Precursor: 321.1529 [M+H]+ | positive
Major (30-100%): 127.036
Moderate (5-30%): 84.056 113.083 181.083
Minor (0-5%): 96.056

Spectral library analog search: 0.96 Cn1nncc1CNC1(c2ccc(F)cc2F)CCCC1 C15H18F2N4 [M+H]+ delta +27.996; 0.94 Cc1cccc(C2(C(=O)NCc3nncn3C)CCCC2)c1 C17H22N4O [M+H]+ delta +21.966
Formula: C16H18F2N4O
Annotated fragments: 181.083 C11H11F2+, 127.036 C7H5F2+, 113.083 C4H9N4+, 96.056 C4H6N3+, 84.056 C3H6N3+
Best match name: 1-(2,4-difluorophenyl)-N-[(4-methyl-4H-1,2,4-triazol-3-yl)methyl]cyclopentane-1-carboxamide
Putative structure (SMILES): Cn1cnnc1CNC(=O)C1(c2ccc(F)cc2F)CCCC1
MS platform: Bruker timsTOF Pro 2
CE: 40 eV
Collision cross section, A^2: 173.5
